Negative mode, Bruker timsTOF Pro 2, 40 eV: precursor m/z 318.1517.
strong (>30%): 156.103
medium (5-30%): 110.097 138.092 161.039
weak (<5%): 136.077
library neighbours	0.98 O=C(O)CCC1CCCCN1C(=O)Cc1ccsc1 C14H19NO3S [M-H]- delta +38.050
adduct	[M-H]-
formula	C18H22FNO3
fragments	156.103 C8H14NO2-; 138.092 C8H12NO-; 110.097 C7H12N-
smiles	OC(=O)CCC1CCCCN1C(=O)CC=Cc1ccc(F)cc1
